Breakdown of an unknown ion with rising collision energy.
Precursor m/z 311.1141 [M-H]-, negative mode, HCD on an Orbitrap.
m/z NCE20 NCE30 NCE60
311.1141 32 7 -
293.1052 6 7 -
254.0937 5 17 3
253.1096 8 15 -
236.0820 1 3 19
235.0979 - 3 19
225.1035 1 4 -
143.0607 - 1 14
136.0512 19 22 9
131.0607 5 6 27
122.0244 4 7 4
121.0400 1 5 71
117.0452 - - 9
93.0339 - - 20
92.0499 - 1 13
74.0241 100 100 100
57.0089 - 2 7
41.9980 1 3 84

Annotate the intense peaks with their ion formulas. 254.0937 C14H12N3O2-, 253.1096 C14H13N4O-, 236.0820 C14H10N3O-, 143.0607 C9H7N2-, 131.0607 C8H7N2-, 121.0400 C6H5N2O-, 93.0339 C6H5O-, 74.0241 C2H4NO2-
MolecularFormula: C16H16N4O3
Compound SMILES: CC(=NNC(=O)c1cccnc1)c1ccccc1OCC(N)=O
